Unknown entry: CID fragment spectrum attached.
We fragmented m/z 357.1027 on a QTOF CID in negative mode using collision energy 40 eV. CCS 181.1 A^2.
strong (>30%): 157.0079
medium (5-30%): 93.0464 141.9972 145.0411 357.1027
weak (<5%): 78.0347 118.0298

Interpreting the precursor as [M-H]- gives M = 357.1027 + 1.0073, i.e. 358.1100 Da.
Formula: C17H18N4O3S, 0.0 ppm, RDBE 11 (one of 101 candidates at 10 ppm).
Which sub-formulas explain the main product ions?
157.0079 C5H5N2O2S-, loss of C12H12N2O
145.0411 C8H5N2O-, loss of C9H12N2O2S
141.9972 C5H4NO2S-, loss of C12H13N3O
118.0298 C7H4NO-, loss of C10H13N3O2S
78.0347 C5H4N-, loss of C12H13N3O3S
Annotated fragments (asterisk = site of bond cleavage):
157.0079 *NS(=O)(=O)c1cccnc1
141.9972 *S(=O)(=O)c1cccnc1
Structure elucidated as O=C1CC(NS(=O)(=O)c2cccnc2)C(c2cccnc2)N1C1CC1; its formula is C17H18N4O3S.
